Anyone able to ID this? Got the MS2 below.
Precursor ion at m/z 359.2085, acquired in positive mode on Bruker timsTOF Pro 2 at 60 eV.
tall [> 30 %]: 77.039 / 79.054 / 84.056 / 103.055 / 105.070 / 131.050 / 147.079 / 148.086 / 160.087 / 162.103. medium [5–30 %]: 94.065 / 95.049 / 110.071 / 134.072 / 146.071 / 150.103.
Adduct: [M+H]+
Formula: C19H26N4O3
Smiles: COCc1cccc(CC(=O)NCC2CC(c3nncn3C)CC2O)c1
